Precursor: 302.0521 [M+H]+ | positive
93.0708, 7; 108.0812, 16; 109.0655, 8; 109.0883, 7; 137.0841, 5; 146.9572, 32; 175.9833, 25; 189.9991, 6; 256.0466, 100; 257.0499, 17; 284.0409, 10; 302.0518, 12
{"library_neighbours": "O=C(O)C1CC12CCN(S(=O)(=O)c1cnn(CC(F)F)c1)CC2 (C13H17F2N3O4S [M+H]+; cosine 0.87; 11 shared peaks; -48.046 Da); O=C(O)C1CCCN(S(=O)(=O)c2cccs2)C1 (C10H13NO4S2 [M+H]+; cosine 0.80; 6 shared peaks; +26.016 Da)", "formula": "C12H15NO4S2", "fragments": "284.0409 C12H14NO3S2+, 256.0466 C11H14NO2S2+, 189.9991 C6H8NO2S2+, 175.9833 C5H6NO2S2+, 146.9572 C4H3O2S2+, 109.0655 C7H9O+, 108.0812 C7H10N+, 93.0708 C7H9+", "neutral_losses": "H2O (water) to 284.0409, CH2O2 (formic acid (or H2O + CO)) to 256.0466", "smiles": "O=C(O)C1CC12CCN(S(=O)(=O)c1cccs1)CC2", "instrument": "Bruker timsTOF Pro 2", "collision_energy": "20 eV", "ccs": "162.2"}
